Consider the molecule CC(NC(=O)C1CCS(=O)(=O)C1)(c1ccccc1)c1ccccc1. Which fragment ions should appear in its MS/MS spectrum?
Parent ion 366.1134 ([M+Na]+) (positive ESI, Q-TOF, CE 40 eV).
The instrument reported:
103.0552 14.7
121.0748 9.9
166.0804 8.2
167.0894 4.6
181.1015 100.0
186.0211 22.3
186.0731 4.4
254.1233 3.0
257.0631 3.5
366.1176 5.0
Collision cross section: 183.2
